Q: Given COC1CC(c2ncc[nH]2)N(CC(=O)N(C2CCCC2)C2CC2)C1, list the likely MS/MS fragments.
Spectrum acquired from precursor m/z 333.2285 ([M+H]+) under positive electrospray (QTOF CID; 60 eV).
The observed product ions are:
mz	Int. %	assignment
78.034	4	C5H4N+
80.050	100	C5H6N+
82.066	7	C5H8N+
84.045	7	C4H6NO+
95.061	6	C5H7N2+
107.061	2	C6H7N2+
108.082	2	C7H10N+
112.076	8	C6H10NO+
114.092	7	C6H12NO+
119.061	12	C7H7N2+
120.081	2	C8H10N+
124.113	5	C8H14N+
CCS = 182.7
